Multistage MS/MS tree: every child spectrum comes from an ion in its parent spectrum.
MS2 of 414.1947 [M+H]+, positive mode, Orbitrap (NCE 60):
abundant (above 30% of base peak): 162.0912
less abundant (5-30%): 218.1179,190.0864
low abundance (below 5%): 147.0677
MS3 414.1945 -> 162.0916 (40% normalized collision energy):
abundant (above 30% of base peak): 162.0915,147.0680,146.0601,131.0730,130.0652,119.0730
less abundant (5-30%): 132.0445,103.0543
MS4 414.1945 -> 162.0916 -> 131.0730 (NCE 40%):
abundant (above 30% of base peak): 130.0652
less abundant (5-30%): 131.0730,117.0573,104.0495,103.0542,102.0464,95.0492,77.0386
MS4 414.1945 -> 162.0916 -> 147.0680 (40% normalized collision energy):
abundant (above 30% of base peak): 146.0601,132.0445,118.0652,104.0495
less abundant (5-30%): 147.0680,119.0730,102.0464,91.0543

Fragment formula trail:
C23H29ClN3O2+ -(C13H17ClN2O)-> C10H12NO+ -(CH3O)-> C9H9N+
C23H29ClN3O2+ -(C13H17ClN2O)-> C10H12NO+ -(CH3)-> C9H9NO+
So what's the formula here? C23H28ClN3O2
Predicted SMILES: COc1cccc2c1CCC(=O)N2CCCN1CCN(c2cccc(Cl)c2)CC1
